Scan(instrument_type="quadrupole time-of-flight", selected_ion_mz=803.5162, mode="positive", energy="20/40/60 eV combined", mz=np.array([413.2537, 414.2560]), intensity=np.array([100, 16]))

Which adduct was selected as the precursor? [2M+Na]+. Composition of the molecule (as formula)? C21H34N4O3. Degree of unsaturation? 7.
